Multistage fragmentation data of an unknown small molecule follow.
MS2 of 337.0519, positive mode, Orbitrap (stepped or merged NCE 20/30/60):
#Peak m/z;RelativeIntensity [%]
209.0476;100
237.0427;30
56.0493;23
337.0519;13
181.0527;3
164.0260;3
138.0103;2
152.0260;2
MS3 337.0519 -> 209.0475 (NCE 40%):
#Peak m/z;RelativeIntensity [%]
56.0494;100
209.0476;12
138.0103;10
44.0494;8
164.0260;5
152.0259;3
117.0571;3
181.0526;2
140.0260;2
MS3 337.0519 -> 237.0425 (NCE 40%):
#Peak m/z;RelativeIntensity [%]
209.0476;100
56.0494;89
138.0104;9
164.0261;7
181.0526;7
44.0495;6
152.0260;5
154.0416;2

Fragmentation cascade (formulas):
C14H14ClN4O2S+ -(C4H4N2OS)-> C10H10ClN2O+
C14H14ClN4O2S+ -(C3H4N2S)-> C11H10ClN2O2+
Ionization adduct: [M+H]+
Formula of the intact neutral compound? C14H13ClN4O2S
Which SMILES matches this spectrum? O=C(CN1CCN(c2cccc(Cl)c2)C1=O)Nc1nccs1
